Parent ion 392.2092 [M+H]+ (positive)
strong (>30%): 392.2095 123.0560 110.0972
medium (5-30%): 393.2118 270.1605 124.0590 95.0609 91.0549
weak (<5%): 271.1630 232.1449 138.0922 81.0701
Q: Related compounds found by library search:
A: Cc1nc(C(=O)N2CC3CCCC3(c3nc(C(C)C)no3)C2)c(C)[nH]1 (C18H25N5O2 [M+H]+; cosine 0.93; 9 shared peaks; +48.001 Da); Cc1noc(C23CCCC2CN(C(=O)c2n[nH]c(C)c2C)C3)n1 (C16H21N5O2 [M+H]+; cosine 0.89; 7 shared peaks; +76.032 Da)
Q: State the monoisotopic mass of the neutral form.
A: 391.2008
Q: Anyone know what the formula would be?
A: C22H25N5O2
Q: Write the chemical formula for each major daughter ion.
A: 270.1605 C16H20N3O+; 232.1449 C13H18N3O+; 138.0922 C8H12NO+; 123.0560 C6H7N2O+; 110.0972 C7H12N+; 95.0609 C5H7N2+; 91.0549 C7H7+; 81.0701 C6H9+
Q: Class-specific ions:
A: 91.0549 = benzyl/tropylium
Q: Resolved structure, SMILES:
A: CCc1nc(C(=O)N2CC3CCCC3(c3nc(Cc4ccccc4)no3)C2)c[nH]1
Q: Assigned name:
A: 5-[(3aS,6aS)-2-(2-ethyl-1H-imidazole-4-carbonyl)-octahydrocyclopenta[c]pyrrol-3a-yl]-3-benzyl-1,2,4-oxadiazole
Q: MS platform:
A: Bruker timsTOF Pro 2
Q: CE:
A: 20/40/60 eV combined
Q: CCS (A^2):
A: 189.6
